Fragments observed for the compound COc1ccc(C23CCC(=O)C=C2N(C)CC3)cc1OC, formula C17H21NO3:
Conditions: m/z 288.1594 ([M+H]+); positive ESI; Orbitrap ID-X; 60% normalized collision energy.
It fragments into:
# strong, 30-100%
148.0758 [C9H10NO+],150.0915 [C9H12NO+],272.1282 [C16H18NO3+]
# medium, 5-30%
44.0496 [C2H6N+],122.0965 [C8H12N+],135.0679 [C8H9NO+],218.1179 [C13H16NO2+],244.1332 [C15H18NO2+]
